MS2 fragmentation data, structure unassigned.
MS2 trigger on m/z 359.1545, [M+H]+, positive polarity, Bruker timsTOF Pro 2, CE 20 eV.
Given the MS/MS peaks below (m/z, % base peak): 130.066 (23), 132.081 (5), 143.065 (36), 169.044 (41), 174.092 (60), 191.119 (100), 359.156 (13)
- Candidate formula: C18H22N4O2S
- SMILES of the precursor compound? CC(C)c1cnc(NC(=O)NC(CO)Cc2c[nH]c3ccccc23)s1
